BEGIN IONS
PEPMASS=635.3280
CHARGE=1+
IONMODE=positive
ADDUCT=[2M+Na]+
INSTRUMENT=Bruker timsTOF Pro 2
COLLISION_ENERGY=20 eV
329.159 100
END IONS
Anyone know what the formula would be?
C15H22N4O3
Which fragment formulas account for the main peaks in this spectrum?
329.159 C15H22N4NaO3+
